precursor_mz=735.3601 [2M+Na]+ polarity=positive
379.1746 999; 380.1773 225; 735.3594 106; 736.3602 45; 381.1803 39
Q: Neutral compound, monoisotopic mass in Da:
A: 356.1848
Q: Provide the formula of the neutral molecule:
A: C19H24N4O3
Q: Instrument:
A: Bruker timsTOF Pro 2
Q: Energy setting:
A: 20 eV
Q: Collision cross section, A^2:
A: 285.2
